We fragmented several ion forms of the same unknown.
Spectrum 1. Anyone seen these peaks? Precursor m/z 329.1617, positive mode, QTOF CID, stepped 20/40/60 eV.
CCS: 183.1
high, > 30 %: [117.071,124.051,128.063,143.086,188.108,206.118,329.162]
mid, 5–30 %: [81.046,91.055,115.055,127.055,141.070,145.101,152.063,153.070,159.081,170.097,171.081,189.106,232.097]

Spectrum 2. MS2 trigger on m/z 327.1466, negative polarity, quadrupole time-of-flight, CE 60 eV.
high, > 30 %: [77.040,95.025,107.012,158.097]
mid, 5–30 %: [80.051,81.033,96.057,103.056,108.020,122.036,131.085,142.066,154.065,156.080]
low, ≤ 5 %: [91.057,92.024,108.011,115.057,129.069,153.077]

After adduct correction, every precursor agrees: 328.1544 from 329.1617 as [M+H]+, 328.1539 from 327.1466 as [M-H]-.
Which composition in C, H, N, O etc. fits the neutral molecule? C17H20N4O3. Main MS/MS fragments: from the [M+H]+ precursor, 206.118 C12H16NO2+; 188.108 C12H14NO+; 143.086 C11H11+; 128.063 C10H8+; 124.051 C5H6N3O+. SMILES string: Cn1cc(NC(=O)N2CCC(c3ccccc3C(=O)O)CC2)cn1.
